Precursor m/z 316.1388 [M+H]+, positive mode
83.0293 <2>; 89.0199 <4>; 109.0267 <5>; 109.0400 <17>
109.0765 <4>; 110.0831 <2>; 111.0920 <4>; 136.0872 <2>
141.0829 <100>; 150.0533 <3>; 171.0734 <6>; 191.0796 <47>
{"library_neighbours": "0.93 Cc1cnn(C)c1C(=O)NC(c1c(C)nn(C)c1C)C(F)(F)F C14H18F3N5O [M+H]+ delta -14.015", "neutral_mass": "315.1307", "formula": "C13H16F3N5O", "fragments": "191.0796 C8H10F3N2+; 111.0920 C6H11N2+; 109.0765 C6H9N2+; 109.0400 C5H5N2O+", "smiles": "FC(F)(F)C(NC(=O)c1cc(C)n[nH]1)c1c(C)nn(C)c1C", "name": "3-methyl-N-[2,2,2-trifluoro-1-(1,3,5-trimethyl-1H-pyrazol-4-yl)ethyl]-1H-pyrazole-5-carboxamide", "instrument": "Bruker timsTOF Pro 2", "collision_energy": "60 eV", "ccs": "170.5"}
